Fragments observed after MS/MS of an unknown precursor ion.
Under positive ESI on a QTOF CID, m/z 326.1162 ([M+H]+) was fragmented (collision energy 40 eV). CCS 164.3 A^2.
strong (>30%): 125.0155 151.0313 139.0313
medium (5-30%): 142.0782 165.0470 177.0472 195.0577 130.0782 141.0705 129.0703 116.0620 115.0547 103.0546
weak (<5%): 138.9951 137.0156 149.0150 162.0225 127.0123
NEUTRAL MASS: 325.1081
PRECURSOR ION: C16H21ClNO4+
FRAGMENTS: 151.0313 C9H8Cl+; 139.0313 C8H8Cl+; 125.0155 C7H6Cl+
DIAGNOSTIC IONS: 125.0155 = chlorobenzyl
FORMULA: C16H20ClNO4
RDBE: 7
GROUPS: carboxylic acid, amide, benzene ring, aryl chloride
SMILES: CCC(NC(=O)C1(c2ccccc2Cl)CCOCC1)C(=O)O
